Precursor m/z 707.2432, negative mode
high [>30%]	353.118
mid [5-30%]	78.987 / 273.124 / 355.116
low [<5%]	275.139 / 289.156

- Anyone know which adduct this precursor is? [2M-H]-
- Proposed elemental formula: C16H22N2O5S
- Give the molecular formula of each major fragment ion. 353.118 C16H21N2O5S-, 273.124 C15H17N2O3-, 78.987 CH3O2S-
- How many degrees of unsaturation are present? 7
- What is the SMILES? C1(C(=O)NCCc2cccc(C(=O)O)c2)CCCCN1S(C)(=O)=O
- MS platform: Bruker timsTOF Pro 2
- Collision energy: 40 eV
- CCS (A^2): 253.0
